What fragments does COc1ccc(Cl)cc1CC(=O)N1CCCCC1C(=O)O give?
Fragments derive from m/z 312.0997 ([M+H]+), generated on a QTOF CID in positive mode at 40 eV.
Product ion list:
BIG PEAKS, > 30 %: 84.081; 125.016; 130.087; 155.026 | MID-SIZE PEAKS, 5–30 %: 89.040; 127.031
Ion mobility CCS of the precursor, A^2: 168.9
